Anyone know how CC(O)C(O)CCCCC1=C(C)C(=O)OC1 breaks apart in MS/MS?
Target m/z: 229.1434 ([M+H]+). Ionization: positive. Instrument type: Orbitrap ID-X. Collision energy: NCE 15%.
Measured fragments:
add_peak(107.0853, 16)
add_peak(139.0754, 18)
add_peak(147.1168, 27)
add_peak(151.0751, 14)
add_peak(165.1275, 25)
add_peak(167.1067, 18)
add_peak(169.0861, 21)
add_peak(175.1119, 14)
add_peak(193.1225, 30)
add_peak(211.1334, 100)
add_peak(229.1437, 10)
